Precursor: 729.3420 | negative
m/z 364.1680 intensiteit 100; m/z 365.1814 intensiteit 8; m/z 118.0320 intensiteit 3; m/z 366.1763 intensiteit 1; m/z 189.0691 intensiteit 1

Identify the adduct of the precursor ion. [2M-H]-
What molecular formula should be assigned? C21H23N3O3
functional_groups: amide; benzene ring
Structure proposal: C(=O)(NCC)c1cccc(NC(=O)c2ccc3c(c2)CCN3C(=O)CC)c1
Which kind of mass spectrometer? Bruker timsTOF Pro 2
Energy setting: stepped 20/40/60 eV
CCS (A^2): 269.3
